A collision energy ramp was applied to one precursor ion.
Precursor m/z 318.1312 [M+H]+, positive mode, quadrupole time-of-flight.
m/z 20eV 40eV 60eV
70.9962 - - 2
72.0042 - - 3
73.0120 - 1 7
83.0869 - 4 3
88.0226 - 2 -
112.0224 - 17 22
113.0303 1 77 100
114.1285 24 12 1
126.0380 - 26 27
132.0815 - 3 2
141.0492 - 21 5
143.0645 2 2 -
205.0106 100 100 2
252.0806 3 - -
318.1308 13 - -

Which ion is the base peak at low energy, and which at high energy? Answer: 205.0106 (C6H9N2O2S2+) and 113.0303 (C5H7NS+), respectively.
Question: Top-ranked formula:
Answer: C13H23N3O2S2
Question: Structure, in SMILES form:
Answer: Cc1csc(CCNS(=O)(=O)N(C)C2CCCCC2)n1
Question: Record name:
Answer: [cyclohexyl(methyl)sulfamoyl][2-(4-methyl-1,3-thiazol-2-yl)ethyl]amine
